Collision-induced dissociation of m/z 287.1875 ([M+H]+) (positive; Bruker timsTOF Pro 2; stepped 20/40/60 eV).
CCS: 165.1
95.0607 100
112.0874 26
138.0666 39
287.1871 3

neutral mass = 286.1794
formula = C16H22N4O
fragments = 138.0666 C6H8N3O+, 112.0874 C5H10N3+, 95.0607 C5H7N2+
smiles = Cc1cc(C)cc(CCNC(=O)NCc2nccn2C)c1
